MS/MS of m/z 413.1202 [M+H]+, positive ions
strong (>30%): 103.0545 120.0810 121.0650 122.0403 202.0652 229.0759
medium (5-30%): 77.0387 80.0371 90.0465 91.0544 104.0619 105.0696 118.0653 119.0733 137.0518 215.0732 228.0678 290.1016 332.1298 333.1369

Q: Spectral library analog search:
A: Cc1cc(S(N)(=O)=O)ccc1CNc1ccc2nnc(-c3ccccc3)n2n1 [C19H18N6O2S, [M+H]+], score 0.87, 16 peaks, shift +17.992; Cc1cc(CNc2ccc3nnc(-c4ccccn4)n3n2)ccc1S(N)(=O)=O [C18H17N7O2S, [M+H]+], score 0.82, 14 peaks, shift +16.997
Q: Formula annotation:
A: C19H17FN6O2S
Q: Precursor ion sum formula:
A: C19H18FN6O2S+
Q: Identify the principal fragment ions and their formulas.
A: 228.0678 C11H7FN5+; 215.0732 C11H8FN4+; 120.0810 C8H10N+; 103.0545 C8H7+; 91.0544 C7H7+
Q: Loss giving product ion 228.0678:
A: C8H11NO2S
Q: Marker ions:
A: 91.0544 = benzyl/tropylium; 77.0387 = phenyl
Q: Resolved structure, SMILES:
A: Cc1cc(CNc2ccc3nnc(-c4ccc(F)cc4)n3n2)ccc1S(N)(=O)=O
Q: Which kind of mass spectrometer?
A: Bruker timsTOF Pro 2
Q: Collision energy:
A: 60 eV
Q: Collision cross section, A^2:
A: 191.2
